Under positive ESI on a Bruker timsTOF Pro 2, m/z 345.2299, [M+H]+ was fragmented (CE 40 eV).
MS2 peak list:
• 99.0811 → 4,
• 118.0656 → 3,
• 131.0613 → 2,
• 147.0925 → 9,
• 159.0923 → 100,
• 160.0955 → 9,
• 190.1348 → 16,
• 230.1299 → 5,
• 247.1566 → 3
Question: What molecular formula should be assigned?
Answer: C19H28N4O2
Question: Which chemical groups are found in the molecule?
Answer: amide, benzene ring, imidazole
Question: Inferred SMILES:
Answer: C(=O)(CNC(=O)CC(C)(C)C)N(C)Cc1nc2ccccc2n1CC
